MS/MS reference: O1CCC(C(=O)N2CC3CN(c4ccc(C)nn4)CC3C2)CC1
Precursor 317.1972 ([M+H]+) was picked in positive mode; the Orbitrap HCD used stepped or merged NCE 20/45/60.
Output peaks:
strong (>30%): 205.1447 [C11H17N4+] 317.1971 [C17H25N4O2+]
medium (5-30%): 57.0696 [C4H9+] 67.0539 [C5H7+] 85.0645 [C5H9O+] 95.0600 [C5H7N2+]
weak (<5%): 43.0177 [C2H3O+] 138.1023 [C7H12N3+]
